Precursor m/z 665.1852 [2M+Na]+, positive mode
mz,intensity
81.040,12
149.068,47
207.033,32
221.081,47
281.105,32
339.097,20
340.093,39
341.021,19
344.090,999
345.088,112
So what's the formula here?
C14H15F4NO3
Count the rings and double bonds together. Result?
6
Instrument:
Bruker timsTOF Pro 2
Which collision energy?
40 eV
Collision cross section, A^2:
226.6
